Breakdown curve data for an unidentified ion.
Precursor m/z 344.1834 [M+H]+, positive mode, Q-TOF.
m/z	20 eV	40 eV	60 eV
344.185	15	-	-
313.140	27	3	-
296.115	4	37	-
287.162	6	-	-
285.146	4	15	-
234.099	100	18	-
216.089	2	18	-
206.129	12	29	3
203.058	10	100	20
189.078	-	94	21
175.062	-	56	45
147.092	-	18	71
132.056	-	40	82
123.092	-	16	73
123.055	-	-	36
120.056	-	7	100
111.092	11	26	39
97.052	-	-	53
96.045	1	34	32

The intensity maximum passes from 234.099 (C10H12N5O2+) at low energy to 120.056 (C6H6N3+) at high energy.
FRAGMENTS	313.140 C15H17N6O2+; 296.115 C15H14N5O2+; 285.146 C14H17N6O+; 234.099 C10H12N5O2+; 216.089 C10H10N5O+; 206.129 C11H16N3O+; 203.058 C9H7N4O2+; 189.078 C9H9N4O+
FORMULA	C16H21N7O2
SMILES	Cc1nn(C)c(C)c1C1C(Nc2cncc(C(N)=O)n2)CC(=O)N1C
